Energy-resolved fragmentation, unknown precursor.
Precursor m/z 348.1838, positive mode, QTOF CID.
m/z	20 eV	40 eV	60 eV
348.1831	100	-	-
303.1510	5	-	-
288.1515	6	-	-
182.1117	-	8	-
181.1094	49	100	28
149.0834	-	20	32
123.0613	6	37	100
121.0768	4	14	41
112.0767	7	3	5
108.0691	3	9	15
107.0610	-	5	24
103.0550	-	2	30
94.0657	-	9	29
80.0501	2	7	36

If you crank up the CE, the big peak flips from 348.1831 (C17H23FN5O2+) to 123.0613 (C8H8F+).
1. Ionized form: [M+H]+
2. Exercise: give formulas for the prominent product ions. 123.0613 C8H8F+
3. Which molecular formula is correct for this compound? C17H22FN5O2
4. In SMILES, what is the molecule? COC1CN(CC(=O)NCc2ccc(C)c(F)c2)CC1c1c[nH]nn1
5. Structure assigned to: N-[(3-fluoro-4-methylphenyl)methyl]-2-[(3S,4S)-3-methoxy-4-(1H-1,2,3-triazol-4-yl)pyrrolidin-1-yl]acetamide
